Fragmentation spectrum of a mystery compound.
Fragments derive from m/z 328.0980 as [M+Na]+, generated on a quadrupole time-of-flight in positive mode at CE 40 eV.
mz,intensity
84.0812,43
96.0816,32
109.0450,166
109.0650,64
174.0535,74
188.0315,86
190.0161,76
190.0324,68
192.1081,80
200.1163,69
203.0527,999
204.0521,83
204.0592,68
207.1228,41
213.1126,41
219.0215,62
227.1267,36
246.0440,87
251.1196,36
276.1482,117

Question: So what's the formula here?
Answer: C16H19NO3S
Question: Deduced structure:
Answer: O(C)c1ccc(-c2ccc(CNC(=O)C(C)OC)s2)cc1
